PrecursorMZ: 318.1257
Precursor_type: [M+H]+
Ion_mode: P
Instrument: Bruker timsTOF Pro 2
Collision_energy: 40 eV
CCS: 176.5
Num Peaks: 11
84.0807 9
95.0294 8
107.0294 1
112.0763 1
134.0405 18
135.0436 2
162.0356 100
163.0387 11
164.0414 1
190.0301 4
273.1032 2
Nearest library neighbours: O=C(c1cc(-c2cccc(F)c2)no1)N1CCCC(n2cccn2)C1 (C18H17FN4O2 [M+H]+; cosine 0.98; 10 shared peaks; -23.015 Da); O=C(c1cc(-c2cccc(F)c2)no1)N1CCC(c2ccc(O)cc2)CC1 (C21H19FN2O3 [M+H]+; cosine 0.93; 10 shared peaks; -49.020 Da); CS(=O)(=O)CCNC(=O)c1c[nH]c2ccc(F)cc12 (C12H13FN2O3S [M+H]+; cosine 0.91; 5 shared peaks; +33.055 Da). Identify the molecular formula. C16H16FN3O3. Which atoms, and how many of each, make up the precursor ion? C16H17FN3O3+. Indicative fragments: 84.0807 = tetrahydropyridinium (piperidine type). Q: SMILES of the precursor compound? NC(=O)C1CCN(C(=O)c2cc(-c3cccc(F)c3)no2)CC1.
